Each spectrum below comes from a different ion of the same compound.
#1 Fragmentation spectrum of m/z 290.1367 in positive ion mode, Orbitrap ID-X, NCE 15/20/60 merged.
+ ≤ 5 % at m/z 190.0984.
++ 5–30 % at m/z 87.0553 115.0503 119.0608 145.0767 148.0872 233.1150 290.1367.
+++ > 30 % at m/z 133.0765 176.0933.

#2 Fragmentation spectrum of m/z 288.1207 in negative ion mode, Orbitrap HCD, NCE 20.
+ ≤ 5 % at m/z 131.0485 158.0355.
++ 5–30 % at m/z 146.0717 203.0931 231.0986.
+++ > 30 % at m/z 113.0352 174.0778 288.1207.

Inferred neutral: 289.1294 from 290.1367 as [M+H]+; 289.1280 from 288.1207 as [M-H]-
Q: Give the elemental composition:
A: C12H15N7O2
Q: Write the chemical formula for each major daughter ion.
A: from the [M-H]- precursor, 231.0986 C10H11N6O-, 174.0778 C8H8N5-, 113.0352 C4H5N2O2-
Q: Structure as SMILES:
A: c1(-c2cccc(NC(=O)CNC(=O)CN)c2)nnnn1C
